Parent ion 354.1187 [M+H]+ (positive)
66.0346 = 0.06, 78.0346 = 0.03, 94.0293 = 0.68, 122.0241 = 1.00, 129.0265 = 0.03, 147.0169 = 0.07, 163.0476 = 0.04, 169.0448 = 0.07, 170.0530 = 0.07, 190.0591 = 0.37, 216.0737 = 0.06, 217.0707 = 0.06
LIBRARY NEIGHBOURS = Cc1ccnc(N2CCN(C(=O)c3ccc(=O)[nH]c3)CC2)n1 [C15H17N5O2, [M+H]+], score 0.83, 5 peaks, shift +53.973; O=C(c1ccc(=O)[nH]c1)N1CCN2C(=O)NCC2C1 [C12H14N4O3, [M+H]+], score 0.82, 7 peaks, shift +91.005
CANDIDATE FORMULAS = C10H20FN7O2S2 (+2.9 ppm), C9H22ClF2N5O3S (+4.0 ppm), C15H14F3N5O2 (+4.1 ppm), C11H21FN5O3PS (+7.8 ppm); 82 CHNOPSFCl formulas within 10 ppm
FORMULA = C15H14F3N5O2
FRAGMENTS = 190.0591 C7H7F3N3+, 122.0241 C6H4NO2+, 94.0293 C5H4NO+
RDBE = 10
SMILES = O=C(c1ccc(=O)[nH]c1)N1CCN(c2nccc(C(F)(F)F)n2)CC1
INSTRUMENT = Bruker timsTOF Pro 2
COLLISION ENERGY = 60 eV
